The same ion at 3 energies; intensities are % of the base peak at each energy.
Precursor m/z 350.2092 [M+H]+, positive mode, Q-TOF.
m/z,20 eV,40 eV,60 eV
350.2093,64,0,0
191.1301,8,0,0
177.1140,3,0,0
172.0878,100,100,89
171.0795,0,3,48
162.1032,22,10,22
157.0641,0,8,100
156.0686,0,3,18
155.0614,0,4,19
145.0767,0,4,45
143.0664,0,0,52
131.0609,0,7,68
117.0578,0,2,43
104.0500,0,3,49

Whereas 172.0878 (C10H10N3+) is the most intense fragment under gentle conditions, 157.0641 (C9H7N3+) prevails under harsh ones.
1. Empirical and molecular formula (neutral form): C19H23N7
2. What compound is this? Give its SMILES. Cn1cc(CNCC2CCCN2c2cccnn2)c(-c2ccncc2)n1
3. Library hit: {[1-methyl-3-(pyridin-4-yl)-1H-pyrazol-4-yl]methyl}({[1-(pyridazin-3-yl)pyrrolidin-2-yl]methyl})amine
